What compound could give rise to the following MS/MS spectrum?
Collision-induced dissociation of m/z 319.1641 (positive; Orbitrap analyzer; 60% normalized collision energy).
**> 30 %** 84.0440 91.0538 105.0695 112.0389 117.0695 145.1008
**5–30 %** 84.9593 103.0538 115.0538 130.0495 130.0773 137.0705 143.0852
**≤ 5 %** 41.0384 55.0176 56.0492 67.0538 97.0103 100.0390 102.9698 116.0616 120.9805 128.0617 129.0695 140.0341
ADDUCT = [M+H]+
FORMULA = C17H22N2O4
GROUPS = amide; imide; alcohol; benzene ring
SMILES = CC(O)(CCc1ccccc1)CNC(=O)CN1C(=O)CCC1=O
